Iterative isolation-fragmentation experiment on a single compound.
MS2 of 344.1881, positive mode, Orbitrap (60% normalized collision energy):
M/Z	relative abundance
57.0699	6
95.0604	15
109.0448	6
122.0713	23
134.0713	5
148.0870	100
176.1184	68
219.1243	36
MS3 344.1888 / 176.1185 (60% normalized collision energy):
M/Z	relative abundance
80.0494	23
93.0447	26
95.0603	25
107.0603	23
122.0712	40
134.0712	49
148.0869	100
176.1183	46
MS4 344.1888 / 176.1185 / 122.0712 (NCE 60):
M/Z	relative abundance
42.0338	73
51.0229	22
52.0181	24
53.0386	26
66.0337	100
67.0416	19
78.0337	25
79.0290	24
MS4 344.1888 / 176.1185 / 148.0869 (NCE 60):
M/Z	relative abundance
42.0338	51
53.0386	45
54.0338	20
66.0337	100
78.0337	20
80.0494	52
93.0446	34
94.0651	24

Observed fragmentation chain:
C18H23FN5O+, minus C8H9FN2O gives C10H14N3+, minus C4H6 gives C6H8N3+
C18H23FN5O+, minus C8H9FN2O gives C10H14N3+, minus C2H4 gives C8H10N3+
1. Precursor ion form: [M+H]+
2. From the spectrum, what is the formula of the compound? C18H22FN5O
3. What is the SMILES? Cc1ccc(N2CCCC(NC(=O)NCc3cccc(F)c3)C2)nn1
